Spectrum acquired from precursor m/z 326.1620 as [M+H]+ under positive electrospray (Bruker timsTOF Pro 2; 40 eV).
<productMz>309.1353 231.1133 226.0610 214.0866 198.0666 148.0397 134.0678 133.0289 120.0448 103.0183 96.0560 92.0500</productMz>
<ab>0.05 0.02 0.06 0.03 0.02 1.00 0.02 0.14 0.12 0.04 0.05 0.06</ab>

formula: C17H19N5O2
groups: amide, aniline nitrogen, benzene ring, piperidine
smiles: NC(=O)c1cccc(C(=O)N2CCC(Nc3cccnn3)CC2)c1
